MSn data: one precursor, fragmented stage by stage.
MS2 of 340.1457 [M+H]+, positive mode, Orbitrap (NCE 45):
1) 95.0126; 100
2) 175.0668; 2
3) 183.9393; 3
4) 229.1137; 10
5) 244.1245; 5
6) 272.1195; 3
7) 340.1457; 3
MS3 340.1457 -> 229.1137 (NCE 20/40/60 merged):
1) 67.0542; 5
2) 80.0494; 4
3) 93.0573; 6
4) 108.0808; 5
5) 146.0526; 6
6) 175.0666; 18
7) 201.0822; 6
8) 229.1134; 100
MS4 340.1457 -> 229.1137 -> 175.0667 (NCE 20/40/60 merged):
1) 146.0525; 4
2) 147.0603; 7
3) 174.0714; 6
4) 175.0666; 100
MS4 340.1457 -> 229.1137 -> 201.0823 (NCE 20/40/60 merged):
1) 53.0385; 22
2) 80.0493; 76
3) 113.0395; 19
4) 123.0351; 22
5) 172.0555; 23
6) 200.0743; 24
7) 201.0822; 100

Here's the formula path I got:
C19H19FN3O2+ -(C5H5NO2)-> C14H14FN2+ -(C4H6)-> C10H8FN2+
C19H19FN3O2+ -(C5H5NO2)-> C14H14FN2+ -(C2H4)-> C12H10FN2+
Formula	C19H18FN3O2
Smiles	O=C(c1ccoc1)N1CCCC(c2cc(-c3ccc(F)cc3)n[nH]2)C1
Name	3-[3-(4-FLUOROPHENYL)-1H-PYRAZOL-5-YL]-1-(FURAN-3-CARBONYL)PIPERIDINE
